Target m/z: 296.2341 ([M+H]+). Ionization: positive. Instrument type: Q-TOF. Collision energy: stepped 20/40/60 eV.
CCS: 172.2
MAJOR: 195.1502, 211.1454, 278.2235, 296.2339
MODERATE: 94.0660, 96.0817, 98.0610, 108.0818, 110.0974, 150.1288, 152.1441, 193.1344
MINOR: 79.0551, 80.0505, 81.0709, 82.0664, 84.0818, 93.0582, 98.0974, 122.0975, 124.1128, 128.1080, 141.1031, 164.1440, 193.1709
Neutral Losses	H2O (water) to 278.2235; C5H11N (piperidine) to 211.1454
Formula	C16H29N3O2
Smiles	O=C(CN1CCC(O)(CN2CCCCC2)CC1)NC1CC1
